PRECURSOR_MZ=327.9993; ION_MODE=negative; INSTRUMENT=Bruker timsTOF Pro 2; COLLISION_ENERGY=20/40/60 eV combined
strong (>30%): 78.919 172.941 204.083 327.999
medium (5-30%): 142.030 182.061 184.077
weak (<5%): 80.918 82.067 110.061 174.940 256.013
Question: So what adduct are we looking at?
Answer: [M-H]-
Question: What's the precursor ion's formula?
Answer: C13H12BrFNO3-
Question: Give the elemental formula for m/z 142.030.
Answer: C9H4NO-
Question: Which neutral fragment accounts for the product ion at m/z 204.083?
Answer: CHBrO2
Question: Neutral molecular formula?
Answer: C13H13BrFNO3
Question: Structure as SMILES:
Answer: O=C(O)C1CCCCN1C(=O)c1ccc(Br)c(F)c1
